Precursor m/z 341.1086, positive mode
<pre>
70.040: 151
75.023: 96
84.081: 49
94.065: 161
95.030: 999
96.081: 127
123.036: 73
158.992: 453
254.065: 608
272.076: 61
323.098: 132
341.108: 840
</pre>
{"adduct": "[M+H]+", "formula": "C14H17FN4O3S", "fragments": "254.065 C12H13FNO2S+; 158.992 C6H4FO2S+; 95.030 C6H4F+; 94.065 C6H8N+; 70.040 C2H4N3+", "smiles": "O=S(=O)(c1ccc(F)cc1)N1CCCC(O)(Cn2ccnn2)C1", "instrument": "Bruker timsTOF Pro 2", "collision_energy": "20/40/60 eV combined", "ccs": "174.4"}
